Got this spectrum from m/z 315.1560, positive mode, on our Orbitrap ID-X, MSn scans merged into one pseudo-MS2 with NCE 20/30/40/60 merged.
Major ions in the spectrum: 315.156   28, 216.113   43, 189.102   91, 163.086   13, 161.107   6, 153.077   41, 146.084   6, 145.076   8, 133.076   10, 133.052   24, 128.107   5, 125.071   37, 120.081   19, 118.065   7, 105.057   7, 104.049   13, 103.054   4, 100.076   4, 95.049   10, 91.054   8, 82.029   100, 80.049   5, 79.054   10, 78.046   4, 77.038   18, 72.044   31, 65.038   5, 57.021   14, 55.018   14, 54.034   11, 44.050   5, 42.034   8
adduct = [M+H]+
formula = C15H18N6O2
smiles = Cc1nn(CCNC(=O)c2cn(C)nn2)c(C)c1-c1ccco1
